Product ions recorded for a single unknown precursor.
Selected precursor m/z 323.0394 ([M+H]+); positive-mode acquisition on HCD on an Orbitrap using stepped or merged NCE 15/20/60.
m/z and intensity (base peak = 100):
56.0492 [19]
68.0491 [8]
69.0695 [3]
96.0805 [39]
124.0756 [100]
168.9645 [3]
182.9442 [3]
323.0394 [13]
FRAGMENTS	124.0756 C7H10NO+; 96.0805 C6H10N+; 68.0491 C4H6N+; 56.0492 C3H6N+
FORMULA	C14H15BrN2O2
RDBE	8
GROUPS	amide, lactam, benzene ring, aryl bromide
SMILES	O=C(NC1CC(=O)N(C2CC2)C1)c1ccc(Br)cc1
NAME	4-bromo-N-(1-cyclopropyl-5-oxopyrrolidin-3-yl)benzamide
